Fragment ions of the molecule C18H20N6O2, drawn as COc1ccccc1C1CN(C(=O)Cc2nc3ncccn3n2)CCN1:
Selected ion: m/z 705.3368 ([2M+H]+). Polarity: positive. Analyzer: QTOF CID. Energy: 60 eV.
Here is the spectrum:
> 30 % | 193.1342 / 204.0888 / 353.1725
5–30 % | 161.0463 / 335.1606
≤ 5 % | 150.0908 / 160.0618 / 203.1049
